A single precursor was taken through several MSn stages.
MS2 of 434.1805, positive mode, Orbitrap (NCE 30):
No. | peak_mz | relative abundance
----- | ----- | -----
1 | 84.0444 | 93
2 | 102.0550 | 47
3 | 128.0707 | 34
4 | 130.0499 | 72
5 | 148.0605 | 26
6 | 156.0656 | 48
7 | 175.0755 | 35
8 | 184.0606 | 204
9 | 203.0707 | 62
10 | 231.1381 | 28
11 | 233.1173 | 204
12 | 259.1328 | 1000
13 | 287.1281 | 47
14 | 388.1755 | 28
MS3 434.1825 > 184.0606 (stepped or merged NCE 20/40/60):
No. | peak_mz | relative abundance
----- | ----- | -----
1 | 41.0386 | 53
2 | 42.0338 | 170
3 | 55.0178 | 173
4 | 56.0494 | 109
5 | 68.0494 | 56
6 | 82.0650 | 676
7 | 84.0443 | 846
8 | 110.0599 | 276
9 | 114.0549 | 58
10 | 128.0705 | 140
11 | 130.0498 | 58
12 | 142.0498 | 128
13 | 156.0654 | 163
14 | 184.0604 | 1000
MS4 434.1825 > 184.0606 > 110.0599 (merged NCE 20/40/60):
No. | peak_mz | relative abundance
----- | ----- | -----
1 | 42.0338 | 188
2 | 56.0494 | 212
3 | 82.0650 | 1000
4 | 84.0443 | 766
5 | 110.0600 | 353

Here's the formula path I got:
C22H28NO8+ -(C14H18O4)-> C8H10NO4+ -(C2H2O3)-> C6H8NO+
Ion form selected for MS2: [M+H]+. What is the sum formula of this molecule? C22H27NO8. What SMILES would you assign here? CCCCc1cc(=O)oc2c(C)c(OC(C)C(=O)NC(CCC(=O)O)C(=O)O)ccc12. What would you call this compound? EiM07-16994.
